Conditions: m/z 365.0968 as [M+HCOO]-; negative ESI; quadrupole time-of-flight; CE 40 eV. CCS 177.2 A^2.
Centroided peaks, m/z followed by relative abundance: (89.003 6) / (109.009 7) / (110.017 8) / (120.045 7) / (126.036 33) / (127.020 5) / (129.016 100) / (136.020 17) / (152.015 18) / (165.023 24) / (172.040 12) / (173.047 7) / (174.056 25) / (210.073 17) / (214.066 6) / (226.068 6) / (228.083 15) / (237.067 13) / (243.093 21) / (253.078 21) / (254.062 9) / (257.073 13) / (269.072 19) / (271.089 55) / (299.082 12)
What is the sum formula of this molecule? C16H14F2N2O3
Give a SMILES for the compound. NC(=O)c1cccc(CNC(=O)COc2ccc(F)cc2F)c1
